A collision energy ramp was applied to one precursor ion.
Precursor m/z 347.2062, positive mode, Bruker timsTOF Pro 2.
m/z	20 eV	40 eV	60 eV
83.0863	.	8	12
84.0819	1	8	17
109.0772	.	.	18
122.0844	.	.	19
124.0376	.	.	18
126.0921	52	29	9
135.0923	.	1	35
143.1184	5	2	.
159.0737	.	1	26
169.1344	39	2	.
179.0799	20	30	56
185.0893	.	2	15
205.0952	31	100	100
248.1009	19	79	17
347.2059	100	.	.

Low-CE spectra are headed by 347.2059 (C16H26F3N4O+); high-CE spectra are headed by 205.0952 (C9H12F3N2+).
The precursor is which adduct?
[M+H]+
Top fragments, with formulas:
248.1009 C10H13F3N3O+, 205.0952 C9H12F3N2+, 179.0799 C7H10F3N2+, 169.1344 C9H17N2O+, 126.0921 C7H12NO+, 122.0844 C7H10N2+, 84.0819 C5H10N+, 83.0863 C6H11+
From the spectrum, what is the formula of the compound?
C16H25F3N4O
Structural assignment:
Cc1c(C(C)NC(=O)N2CCCC2(C)C)c(C)nn1CC(F)(F)F
